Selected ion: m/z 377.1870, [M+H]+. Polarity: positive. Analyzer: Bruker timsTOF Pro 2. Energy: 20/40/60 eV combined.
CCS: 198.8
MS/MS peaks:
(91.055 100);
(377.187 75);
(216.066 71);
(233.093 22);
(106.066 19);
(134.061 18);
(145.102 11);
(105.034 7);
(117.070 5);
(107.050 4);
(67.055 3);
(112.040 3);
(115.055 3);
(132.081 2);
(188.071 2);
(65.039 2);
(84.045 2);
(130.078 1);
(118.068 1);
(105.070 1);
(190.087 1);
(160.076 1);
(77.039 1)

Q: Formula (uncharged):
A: C23H24N2O3
Q: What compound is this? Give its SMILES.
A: O=C(NCC1(c2ccccc2)CCC1)c1ccc(CN2C(=O)CCC2=O)cc1
